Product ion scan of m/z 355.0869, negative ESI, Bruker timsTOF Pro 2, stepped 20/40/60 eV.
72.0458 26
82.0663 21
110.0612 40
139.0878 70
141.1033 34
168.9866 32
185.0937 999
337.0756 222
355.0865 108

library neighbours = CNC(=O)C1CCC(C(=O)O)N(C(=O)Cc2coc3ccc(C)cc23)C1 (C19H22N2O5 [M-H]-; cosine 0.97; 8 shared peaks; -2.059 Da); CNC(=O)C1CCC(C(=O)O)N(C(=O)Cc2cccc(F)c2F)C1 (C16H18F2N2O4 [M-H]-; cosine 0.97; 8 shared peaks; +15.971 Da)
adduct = [M-H]-
candidate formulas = C16H18ClFN2O4 (+0.7 ppm), C11H17N8O2PS (+2.5 ppm), C16H20O7S (+3.4 ppm); 110 CHNOPSFCl formulas within 10 ppm
formula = C16H18ClFN2O4
groups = carboxylic acid; amide; benzene ring; piperidine; aryl fluoride; aryl chloride
smiles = C(=O)(Cc1ccc(Cl)c(F)c1)N1CC(C(=O)NC)CCC1C(=O)O
